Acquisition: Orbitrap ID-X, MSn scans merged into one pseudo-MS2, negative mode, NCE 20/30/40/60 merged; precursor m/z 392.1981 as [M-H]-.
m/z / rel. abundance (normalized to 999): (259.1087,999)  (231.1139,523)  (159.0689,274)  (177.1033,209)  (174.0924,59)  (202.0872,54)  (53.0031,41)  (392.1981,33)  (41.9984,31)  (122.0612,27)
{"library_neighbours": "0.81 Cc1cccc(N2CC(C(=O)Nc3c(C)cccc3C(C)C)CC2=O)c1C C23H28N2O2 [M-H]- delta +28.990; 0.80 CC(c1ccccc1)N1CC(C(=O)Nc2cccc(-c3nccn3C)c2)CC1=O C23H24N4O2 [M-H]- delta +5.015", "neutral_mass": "393.2052", "formula": "C23H27N3O3", "precursor_ion": "C23H26N3O3-", "fragments": "259.1087 C14H15N2O3-, 231.1139 C13H15N2O2-, 159.0689 C10H9NO-", "smiles": "CN(C)C(=O)Cc1ccc(NC(=O)C2CC(=O)N(c3ccccc3CC)C2)cc1"}
